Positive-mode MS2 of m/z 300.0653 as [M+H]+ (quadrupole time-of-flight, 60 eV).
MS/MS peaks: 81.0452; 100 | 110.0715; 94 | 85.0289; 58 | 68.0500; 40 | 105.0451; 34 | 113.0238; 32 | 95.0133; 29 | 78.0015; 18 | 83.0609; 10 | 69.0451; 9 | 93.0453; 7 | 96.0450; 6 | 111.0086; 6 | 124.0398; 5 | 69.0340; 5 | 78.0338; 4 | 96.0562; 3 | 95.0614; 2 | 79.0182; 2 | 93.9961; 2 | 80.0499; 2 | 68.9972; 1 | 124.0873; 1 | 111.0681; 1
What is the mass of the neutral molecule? 299.0576
Fragment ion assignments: 113.0238 C5H5O3+, 110.0715 C5H8N3+, 95.0133 C5H3O2+, 85.0289 C4H5O2+, 83.0609 C4H7N2+, 81.0452 C4H5N2+, 78.0015 CH4NOS+, 69.0451 C3H5N2+
m/z 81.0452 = C4H5N2+
Mass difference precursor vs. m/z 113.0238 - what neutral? C6H9N3O2S
Which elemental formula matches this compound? C11H13N3O5S
Functional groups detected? ester; methoxy; sulfonamide; furan; pyrazole
Structure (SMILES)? c1(S(=O)(=O)N(C)Cc2cn[nH]c2)ccc(C(=O)OC)o1
